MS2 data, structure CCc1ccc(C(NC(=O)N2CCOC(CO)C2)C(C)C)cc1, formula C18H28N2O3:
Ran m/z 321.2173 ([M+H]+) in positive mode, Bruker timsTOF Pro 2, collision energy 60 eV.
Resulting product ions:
119.086 = 100, 91.055 = 58, 117.070 = 22, 104.062 = 15, 103.055 = 10, 105.070 = 10, 77.039 = 6
